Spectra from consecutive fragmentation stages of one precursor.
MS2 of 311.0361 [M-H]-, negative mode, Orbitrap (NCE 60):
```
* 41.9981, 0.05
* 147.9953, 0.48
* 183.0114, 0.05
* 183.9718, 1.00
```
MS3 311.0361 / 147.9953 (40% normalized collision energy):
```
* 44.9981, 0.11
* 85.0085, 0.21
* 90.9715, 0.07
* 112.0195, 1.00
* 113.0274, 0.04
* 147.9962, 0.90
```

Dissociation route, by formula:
C14H13Cl2N2O2-, minus C6H10ClNO2 gives C8H3ClN-
- So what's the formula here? C14H14Cl2N2O2
- Resolved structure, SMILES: CC1(NC(=O)c2cc3c(Cl)c(Cl)ccc3[nH]2)CCOC1
